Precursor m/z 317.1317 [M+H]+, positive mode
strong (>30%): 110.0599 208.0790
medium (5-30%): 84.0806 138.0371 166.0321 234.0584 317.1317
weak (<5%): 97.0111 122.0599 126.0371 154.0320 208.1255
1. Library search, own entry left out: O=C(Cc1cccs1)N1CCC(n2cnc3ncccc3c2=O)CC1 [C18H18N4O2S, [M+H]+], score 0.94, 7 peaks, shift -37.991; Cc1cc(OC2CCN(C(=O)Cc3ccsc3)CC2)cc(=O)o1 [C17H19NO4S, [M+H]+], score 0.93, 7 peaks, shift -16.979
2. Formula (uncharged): C17H20N2O2S
3. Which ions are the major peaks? 208.0790 C11H14NOS+, 166.0321 C8H8NOS+, 138.0371 C7H8NS+, 110.0599 C6H8NO+, 84.0806 C5H10N+
4. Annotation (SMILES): Cc1cccc(OC2CCN(C(=O)Cc3cccs3)CC2)n1
5. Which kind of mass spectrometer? Orbitrap ID-X
6. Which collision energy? NCE 20%
